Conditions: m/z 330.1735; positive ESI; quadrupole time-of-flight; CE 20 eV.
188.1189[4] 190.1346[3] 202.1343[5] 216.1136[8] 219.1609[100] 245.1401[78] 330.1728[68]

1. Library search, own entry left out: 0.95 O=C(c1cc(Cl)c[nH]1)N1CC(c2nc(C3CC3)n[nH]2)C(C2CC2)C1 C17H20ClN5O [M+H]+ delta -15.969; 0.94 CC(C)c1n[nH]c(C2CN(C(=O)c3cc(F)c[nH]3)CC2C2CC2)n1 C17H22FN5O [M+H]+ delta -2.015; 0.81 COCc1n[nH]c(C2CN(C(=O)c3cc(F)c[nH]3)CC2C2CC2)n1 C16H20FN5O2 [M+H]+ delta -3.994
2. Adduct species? [M+H]+
3. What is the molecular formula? C17H20FN5O
4. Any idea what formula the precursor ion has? C17H21FN5O+
5. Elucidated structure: O=C(c1cc(F)c[nH]1)N1CC(c2nc(C3CC3)n[nH]2)C(C2CC2)C1
6. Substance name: 3-cyclopropyl-5-[(3R,4R)-4-cyclopropyl-1-(4-fluoro-1H-pyrrole-2-carbonyl)pyrrolidin-3-yl]-1H-1,2,4-triazole
